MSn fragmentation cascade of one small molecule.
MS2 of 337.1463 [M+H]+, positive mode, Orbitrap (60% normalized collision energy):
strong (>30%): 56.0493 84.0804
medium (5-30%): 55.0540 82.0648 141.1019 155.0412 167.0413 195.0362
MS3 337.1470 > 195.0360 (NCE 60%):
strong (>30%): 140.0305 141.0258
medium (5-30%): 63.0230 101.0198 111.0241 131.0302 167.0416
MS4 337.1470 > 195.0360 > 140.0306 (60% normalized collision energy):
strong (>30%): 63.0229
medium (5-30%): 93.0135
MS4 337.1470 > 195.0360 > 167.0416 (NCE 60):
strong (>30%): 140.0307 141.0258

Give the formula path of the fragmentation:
C16H19F2N4O2+ -(C7H14N2O)-> C9H5F2N2O+ -(C2HNO)-> C7H4F2N+
C16H19F2N4O2+ -(C7H14N2O)-> C9H5F2N2O+ -(CO)-> C8H5F2N2+
Empirical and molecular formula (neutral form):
C16H18F2N4O2
What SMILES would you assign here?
CC(=O)N1CCC(NC(=O)Cn2cnc3cc(F)c(F)cc32)CC1
